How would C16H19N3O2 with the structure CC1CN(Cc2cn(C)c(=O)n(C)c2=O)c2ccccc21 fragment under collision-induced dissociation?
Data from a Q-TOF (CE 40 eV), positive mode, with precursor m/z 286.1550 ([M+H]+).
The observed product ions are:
strong (>30%): 96.045 153.066 [C7H9N2O2+]
medium (5-30%): 146.097 [C10H12N+]
weak (<5%): 131.073 [C9H9N+] 132.081 [C9H10N+]
CCS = 166.8
